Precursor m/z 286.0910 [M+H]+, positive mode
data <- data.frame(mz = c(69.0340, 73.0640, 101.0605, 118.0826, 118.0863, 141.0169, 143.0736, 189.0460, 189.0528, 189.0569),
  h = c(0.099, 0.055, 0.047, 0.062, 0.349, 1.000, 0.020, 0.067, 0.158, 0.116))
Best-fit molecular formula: C13H16FNO3S. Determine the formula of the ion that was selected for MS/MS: C13H17FNO3S+. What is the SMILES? COC(=O)C(C)(C)NC(=O)CSc1ccc(F)cc1. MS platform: Bruker timsTOF Pro 2. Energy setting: 40 eV. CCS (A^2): 159.7.
